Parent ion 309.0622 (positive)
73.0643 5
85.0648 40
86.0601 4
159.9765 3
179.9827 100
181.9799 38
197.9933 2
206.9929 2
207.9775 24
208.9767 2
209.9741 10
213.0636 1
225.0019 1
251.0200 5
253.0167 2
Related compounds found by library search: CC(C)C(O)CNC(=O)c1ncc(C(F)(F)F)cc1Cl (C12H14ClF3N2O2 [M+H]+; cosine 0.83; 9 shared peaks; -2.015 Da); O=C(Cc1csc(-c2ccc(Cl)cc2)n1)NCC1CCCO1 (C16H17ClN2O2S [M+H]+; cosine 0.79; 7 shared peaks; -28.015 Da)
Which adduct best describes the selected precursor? [M+H]+
Formulas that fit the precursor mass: C15H16O3S2 (+2.7 ppm), C12H12ClF3N2O2 (+3.2 ppm), C13H13N2O5P (-4.2 ppm), C9H18F2O5S2 (-4.7 ppm), C17H12ClF3 (-9.9 ppm); 73 CHNOPSFCl formulas within 10 ppm
What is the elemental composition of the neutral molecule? C12H12ClF3N2O2
Can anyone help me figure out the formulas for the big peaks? 251.0200 C9H7ClF3N2O+; 207.9775 C7H2ClF3NO+; 179.9827 C6H2ClF3N+; 85.0648 C5H9O+; 73.0643 C4H9O+
Annotated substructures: amide; methoxy; pyridine; trifluoromethyl; aryl chloride
Compound: rac-3-chloro-N-[(1R,2S)-2-methoxy-2-methylcyclopropyl]-5-(trifluoromethyl)pyridine-2-carboxamide
Candidate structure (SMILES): COC1(C)CC1NC(=O)c1ncc(C(F)(F)F)cc1Cl
Which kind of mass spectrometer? Bruker timsTOF Pro 2
CE: 40 eV
Collision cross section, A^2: 160.2
